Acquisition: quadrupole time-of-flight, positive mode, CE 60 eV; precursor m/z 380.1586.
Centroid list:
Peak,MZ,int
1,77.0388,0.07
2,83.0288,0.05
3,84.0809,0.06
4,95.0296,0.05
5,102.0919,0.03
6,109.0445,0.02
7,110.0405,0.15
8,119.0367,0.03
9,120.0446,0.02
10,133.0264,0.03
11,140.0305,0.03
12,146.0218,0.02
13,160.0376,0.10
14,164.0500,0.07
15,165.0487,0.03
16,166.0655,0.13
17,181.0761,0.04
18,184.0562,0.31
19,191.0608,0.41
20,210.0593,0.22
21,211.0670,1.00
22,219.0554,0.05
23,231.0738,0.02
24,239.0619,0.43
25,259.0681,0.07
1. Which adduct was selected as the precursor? [M+H]+
2. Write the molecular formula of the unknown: C19H20F3N3O2
3. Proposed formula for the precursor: C19H21F3N3O2+
4. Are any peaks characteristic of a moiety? 77.0388 = phenyl
5. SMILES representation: O=C(c1ccccc1NCc1cccnc1C(F)(F)F)N1CCCC1CO
